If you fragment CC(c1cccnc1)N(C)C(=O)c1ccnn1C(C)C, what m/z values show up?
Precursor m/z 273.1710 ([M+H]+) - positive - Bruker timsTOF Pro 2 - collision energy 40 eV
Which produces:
+++ > 30 %	95.0247 [C4H3N2O+] / 106.0658 [C7H8N+]
++ 5–30 %	78.0346 [C5H4N+] / 80.0502 [C5H6N+] / 108.0564 [C5H6N3+] / 108.0818 [C7H10N+] / 126.0668 [C5H8N3O+] / 137.0717 [C7H9N2O+]
CCS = 169.9
